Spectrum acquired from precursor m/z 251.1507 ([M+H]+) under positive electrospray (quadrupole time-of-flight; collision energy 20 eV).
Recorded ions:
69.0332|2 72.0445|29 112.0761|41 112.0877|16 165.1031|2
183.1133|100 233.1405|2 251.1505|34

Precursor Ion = C12H19N4O2+
Fragments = 183.1133 C9H15N2O2+; 112.0877 C5H10N3+; 112.0761 C6H10NO+; 72.0445 C3H6NO+
Formula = C12H18N4O2
Smiles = CC1CC(=O)NC(C(=O)NCCn2cccn2)C1
Name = (2S,4S)-4-methyl-6-oxo-N-[2-(1H-pyrazol-1-yl)ethyl]piperidine-2-carboxamide
